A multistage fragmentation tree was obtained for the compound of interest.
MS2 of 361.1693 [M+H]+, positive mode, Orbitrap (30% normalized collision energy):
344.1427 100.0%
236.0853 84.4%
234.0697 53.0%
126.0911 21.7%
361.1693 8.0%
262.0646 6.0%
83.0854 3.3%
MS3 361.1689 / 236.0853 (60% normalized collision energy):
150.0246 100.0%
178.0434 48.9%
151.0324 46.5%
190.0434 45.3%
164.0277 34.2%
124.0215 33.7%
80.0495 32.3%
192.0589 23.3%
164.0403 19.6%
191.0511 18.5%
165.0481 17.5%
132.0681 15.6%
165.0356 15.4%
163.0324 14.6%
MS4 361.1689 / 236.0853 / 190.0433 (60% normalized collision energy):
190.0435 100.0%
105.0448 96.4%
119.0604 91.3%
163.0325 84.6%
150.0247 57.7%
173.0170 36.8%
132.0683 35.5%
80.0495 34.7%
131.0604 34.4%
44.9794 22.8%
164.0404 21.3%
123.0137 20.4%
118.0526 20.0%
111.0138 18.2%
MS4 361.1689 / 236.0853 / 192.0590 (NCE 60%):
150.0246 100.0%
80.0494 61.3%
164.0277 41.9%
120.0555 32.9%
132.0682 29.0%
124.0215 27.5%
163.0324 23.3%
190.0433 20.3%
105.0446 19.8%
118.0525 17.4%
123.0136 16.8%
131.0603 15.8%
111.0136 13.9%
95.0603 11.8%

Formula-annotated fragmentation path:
C18H25N4O2S+, minus C7H11NO gives C11H14N3OS+, minus C2H6O gives C9H8N3S+
C18H25N4O2S+, minus C7H11NO gives C11H14N3OS+, minus C2H4O gives C9H10N3S+
Formula	C18H24N4O2S
Smiles	NC1CCCC(C(=O)Nc2ccc3nc(N4CCOCC4)sc3c2)C1
